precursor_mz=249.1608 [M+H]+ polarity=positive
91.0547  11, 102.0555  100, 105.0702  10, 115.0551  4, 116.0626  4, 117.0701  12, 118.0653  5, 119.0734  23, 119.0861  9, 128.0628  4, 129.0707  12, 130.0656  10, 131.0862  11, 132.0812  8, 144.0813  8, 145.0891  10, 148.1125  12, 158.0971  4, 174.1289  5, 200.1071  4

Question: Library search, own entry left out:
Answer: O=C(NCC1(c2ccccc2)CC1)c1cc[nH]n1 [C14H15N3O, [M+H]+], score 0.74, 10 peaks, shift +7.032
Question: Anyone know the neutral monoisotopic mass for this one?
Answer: 248.1525
Question: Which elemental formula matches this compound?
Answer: C14H20N2O2
Question: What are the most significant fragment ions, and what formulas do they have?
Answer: 119.0734 C8H9N+; 117.0701 C9H9+; 102.0555 C4H8NO2+
Question: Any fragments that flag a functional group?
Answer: 91.0547 = benzyl/tropylium
Question: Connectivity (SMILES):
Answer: CCc1ccc(C2CN(C(=O)CO)CCN2)cc1
Question: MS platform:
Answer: Bruker timsTOF Pro 2
Question: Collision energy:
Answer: 40 eV
